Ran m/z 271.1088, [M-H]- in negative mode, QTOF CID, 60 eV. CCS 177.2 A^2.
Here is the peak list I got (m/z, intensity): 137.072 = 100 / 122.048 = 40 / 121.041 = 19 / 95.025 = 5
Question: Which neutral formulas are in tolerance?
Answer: C15H16N2O3 (-0.1 ppm), C7H20N4O5S (+2.3 ppm), C10H19F3N2OS (-3.5 ppm), C9H18F2N2O5 (-8.5 ppm); 27 CHNOPSFCl formulas within 10 ppm
Question: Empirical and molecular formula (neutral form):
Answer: C15H16N2O3
Question: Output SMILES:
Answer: O=C(O)c1ccc(Cn2cnc(C(C)C)cc2=O)cc1
